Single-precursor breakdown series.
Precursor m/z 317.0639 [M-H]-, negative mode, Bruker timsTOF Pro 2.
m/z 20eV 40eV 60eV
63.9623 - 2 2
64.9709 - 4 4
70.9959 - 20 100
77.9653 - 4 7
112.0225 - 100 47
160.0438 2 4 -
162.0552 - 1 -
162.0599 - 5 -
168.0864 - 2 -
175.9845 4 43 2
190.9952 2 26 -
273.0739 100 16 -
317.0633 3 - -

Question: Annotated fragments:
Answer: 273.0739 C11H17N2O2S2-, 190.9952 C5H7N2O2S2-, 175.9845 C5H6NO2S2-, 112.0225 C5H6NS-
Question: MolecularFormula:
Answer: C12H18N2O4S2
Question: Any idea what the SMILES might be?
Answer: CCC1C(C(=O)O)CCN1S(=O)(=O)c1sc(C)nc1C
